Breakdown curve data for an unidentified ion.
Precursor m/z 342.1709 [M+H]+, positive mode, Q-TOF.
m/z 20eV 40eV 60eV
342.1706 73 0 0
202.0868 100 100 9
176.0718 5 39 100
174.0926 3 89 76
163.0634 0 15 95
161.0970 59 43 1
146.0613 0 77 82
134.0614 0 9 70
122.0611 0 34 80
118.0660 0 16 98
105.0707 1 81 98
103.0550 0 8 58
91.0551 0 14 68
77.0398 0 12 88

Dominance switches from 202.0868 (C12H12NO2+) to 176.0718 (C10H10NO2+) across the collision energy range.
1. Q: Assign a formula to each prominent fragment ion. 202.0868 C12H12NO2+; 176.0718 C10H10NO2+; 174.0926 C11H12NO+; 163.0634 C9H9NO2+; 161.0970 C11H13O+; 146.0613 C9H8NO+; 134.0614 C8H8NO+; 122.0611 C7H8NO+
2. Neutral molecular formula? C20H23NO4
3. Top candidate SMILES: CCc1cccc(OCC(O)COc2ccc3c(c2)NC(=O)CC3)c1
